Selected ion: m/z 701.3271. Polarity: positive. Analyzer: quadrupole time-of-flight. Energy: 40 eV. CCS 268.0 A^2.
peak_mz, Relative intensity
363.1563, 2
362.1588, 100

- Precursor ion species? [2M+Na]+
- Neutral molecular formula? C18H21N5O2
- Fragment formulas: 362.1588 C18H21N5NaO2+
